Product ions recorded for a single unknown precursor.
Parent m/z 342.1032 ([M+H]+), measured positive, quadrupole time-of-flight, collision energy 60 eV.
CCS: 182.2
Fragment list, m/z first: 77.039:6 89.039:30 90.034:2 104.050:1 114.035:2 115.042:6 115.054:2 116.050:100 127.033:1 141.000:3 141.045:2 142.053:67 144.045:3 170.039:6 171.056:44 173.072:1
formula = C16H15N5O2S
groups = amide, benzene ring
smiles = CCCc1nnc(NC(=O)c2nn(-c3ccccc3)ccc2=O)s1
